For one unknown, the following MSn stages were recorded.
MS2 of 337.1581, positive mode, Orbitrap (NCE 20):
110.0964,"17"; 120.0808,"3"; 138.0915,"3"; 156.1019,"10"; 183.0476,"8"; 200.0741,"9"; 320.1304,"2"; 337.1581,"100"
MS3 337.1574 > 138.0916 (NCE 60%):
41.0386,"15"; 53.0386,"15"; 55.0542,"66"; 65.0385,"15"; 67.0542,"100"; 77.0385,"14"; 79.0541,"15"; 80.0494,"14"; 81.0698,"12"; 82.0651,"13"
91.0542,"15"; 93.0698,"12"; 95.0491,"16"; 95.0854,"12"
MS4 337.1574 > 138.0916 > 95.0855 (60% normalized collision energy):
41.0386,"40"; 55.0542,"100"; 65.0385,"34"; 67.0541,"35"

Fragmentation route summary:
C17H25N2O3S+ -(C9H13NO2S)-> C8H12NO+ -(CHNO)-> C7H11+
Selected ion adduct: [M+H]+. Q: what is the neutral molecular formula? C17H24N2O3S. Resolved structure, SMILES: CS(=O)(=O)c1ccccc1CCNC(=O)C12CCCC1NCC2.
